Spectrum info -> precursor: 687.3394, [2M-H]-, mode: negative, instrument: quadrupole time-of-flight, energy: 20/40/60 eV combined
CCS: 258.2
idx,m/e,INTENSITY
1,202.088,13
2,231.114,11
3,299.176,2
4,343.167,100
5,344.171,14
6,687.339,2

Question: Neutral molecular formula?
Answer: C19H24N2O4
Question: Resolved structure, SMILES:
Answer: O=C1CC(C(=O)NCCc2ccc(C(=O)O)cc2)CN1C1CCCC1
